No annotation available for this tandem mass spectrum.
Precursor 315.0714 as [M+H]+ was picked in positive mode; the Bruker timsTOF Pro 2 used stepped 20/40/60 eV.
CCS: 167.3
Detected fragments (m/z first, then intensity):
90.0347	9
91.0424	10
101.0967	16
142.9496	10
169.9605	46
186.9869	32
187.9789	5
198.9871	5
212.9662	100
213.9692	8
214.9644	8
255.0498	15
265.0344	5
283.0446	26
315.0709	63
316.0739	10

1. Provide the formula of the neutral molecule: C13H19BrN2O2
2. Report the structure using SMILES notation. C(=O)(Nc1cc(C)c(Br)cn1)C(OC)C(C)CC
